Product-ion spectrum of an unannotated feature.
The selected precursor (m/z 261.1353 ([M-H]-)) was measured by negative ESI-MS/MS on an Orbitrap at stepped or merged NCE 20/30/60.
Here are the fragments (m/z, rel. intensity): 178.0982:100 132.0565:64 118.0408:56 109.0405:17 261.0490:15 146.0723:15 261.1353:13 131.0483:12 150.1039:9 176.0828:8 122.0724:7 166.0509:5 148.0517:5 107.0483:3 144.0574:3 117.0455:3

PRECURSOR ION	C13H17N4O2-
FRAGMENTS	178.0982 C9H12N3O-, 146.0723 C8H8N3-, 132.0565 C7H6N3-, 131.0483 C7H5N3-, 118.0408 C6H4N3-
FORMULA	C13H18N4O2
SMILES	C(=O)(Nc1cccnc1N1CCOCC1)NC1CC1
